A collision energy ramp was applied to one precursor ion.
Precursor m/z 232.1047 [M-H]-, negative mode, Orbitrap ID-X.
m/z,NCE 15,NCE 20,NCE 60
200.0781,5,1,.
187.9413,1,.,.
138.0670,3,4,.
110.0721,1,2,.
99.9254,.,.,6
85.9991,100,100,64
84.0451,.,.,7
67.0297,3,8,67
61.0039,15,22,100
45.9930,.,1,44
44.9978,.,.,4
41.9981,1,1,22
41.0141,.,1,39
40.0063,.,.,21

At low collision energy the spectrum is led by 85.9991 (CN3O2-); at high energy, 61.0039 (HN2O2-) takes over.
{"fragments": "85.9991 CN3O2-; 67.0297 C3H3N2-; 61.0039 HN2O2-; 45.9930 NO2-; 41.9981 CNO-; 41.0141 CHN2-; 40.0063 CN2-", "formula": "C7H15N5O4", "smiles": "COC(=O)C(N)CCCN=C(N)N[N+](=O)[O-]"}
